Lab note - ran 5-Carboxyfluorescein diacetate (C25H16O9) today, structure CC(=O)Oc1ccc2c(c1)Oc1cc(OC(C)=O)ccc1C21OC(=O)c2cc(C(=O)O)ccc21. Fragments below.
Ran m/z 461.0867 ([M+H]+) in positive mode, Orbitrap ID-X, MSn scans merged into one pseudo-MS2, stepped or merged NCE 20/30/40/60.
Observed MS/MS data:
119.0853 5
202.0778 5
203.0856 6
215.0857 5
229.0498 5
231.0807 12
258.0677 5
259.0755 8
271.0757 5
275.0706 3
286.0629 4
287.0706 19
289.0863 6
303.0655 4
315.0652 6
331.0601 14
333.0758 17
377.0654 100
419.0757 41
461.0858 4
